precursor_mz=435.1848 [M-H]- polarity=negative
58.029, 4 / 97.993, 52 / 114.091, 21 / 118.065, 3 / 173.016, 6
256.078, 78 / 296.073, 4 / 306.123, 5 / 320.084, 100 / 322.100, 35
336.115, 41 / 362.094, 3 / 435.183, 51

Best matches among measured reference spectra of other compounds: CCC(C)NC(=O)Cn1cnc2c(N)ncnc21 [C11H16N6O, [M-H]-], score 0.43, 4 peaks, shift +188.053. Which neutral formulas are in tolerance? C23H30ClFN2O3 (-1.9 ppm), C17H33N4O5PS (+2.6 ppm), C24H28N4O2S (-2.8 ppm), C20H24N10S (+3.4 ppm); 87 CHNOPSFCl formulas within 5 ppm. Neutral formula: C24H28N4O2S. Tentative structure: Cc1ccc(CNC(=O)c2ccc(-n3ccnc3SCC(=O)NC(C)(C)C)cc2)cc1. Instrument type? Orbitrap ID-X. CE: 20% (normalized).
